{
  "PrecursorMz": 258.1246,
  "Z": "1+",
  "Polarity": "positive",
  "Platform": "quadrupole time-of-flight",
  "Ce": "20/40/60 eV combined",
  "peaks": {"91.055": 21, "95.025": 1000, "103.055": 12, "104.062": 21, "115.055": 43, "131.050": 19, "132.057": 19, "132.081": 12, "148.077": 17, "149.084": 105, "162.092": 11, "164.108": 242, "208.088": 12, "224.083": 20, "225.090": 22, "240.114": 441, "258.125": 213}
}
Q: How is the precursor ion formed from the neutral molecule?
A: [M+H]+
Q: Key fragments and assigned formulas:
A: 240.114 C14H14N3O+, 164.108 C10H14NO+, 95.025 C4H3N2O+
Q: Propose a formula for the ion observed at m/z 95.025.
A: C4H3N2O+
Q: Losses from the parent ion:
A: H2O (water) to 240.114
Q: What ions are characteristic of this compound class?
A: 91.055 = benzyl/tropylium
Q: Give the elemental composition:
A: C14H15N3O2
Q: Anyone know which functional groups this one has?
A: amide; methoxy; benzene ring; pyrazole
Q: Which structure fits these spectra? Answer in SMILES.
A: n1[nH]ccc1C(=O)Nc1c(OC)ccc2c1CCC2
